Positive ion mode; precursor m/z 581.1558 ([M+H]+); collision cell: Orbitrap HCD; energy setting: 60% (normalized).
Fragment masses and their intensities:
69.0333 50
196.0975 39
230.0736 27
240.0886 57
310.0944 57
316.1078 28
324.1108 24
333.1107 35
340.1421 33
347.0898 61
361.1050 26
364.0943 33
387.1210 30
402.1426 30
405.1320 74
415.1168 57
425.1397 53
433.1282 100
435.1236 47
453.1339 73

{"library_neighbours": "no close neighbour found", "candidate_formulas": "C16H27ClF6N6O8 (+0.4 ppm), C23H26FN6O9P (+0.4 ppm), C34H27ClFN2O2P (+0.4 ppm), C15H31F3N4O14S (-4.2 ppm), C31H25N4O6P (-4.6 ppm); 421 CHNOPSFCl formulas within 5 ppm", "formula": "C23H26FN6O9P", "class": "Benzenoids > Benzene and substituted derivatives > Aniline and substituted anilines", "name": "Fostamatinib", "smiles": "COc1cc(Nc2ncc(F)c(Nc3ccc4c(n3)N(COP(=O)(O)O)C(=O)C(C)(C)O4)n2)cc(OC)c1OC"}
